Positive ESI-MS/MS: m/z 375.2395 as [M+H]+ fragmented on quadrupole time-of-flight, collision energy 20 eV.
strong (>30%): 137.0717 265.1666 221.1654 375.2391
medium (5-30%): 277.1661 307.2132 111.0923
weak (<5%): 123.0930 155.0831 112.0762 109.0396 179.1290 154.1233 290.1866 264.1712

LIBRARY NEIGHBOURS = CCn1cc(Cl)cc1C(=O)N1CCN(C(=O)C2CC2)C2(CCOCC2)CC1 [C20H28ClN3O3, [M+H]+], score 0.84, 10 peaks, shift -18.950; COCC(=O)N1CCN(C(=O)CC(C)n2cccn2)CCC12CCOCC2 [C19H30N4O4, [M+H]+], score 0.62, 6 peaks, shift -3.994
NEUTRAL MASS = 374.2318
FORMULA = C20H30N4O3
SMILES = CCn1ncc(C(=O)N2CCN(C(=O)C3CC3)C3(CCOCC3)CC2)c1C
NAME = 7-cyclopropanecarbonyl-10-(1-ethyl-5-methyl-1H-pyrazole-4-carbonyl)-3-oxa-7,10-diazaspiro[5.6]dodecane
